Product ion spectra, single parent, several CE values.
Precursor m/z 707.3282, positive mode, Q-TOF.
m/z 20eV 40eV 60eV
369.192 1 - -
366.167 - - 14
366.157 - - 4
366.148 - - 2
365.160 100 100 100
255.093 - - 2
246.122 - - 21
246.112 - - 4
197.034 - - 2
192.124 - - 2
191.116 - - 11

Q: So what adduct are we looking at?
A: [2M+Na]+
Q: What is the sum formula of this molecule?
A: C18H22N4O3
Q: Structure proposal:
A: O=C(NC1CCN(C(=O)NCc2noc3ccccc23)CC1)C1CC1
